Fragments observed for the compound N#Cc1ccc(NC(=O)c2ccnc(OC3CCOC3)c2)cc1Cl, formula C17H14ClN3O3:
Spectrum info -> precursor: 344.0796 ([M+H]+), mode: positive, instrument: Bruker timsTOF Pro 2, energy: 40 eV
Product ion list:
71.050 71 C4H7O+
78.035 30 C5H4N+
94.029 49 C5H4NO+
95.037 209
122.024 62 C6H4NO2+
154.006 56 C7H5ClNO+
179.002 52 C8H4ClN2O+
193.065 34
201.023 26 C11H6ClN2+
220.051 22 C13H6N3O+
221.059 103
228.034 28 C12H7ClN3+
229.017 70 C12H6ClN2O+
246.044 41 C12H9ClN3O+
256.028 270 C13H7ClN3O+
274.039 999 C13H9ClN3O2+
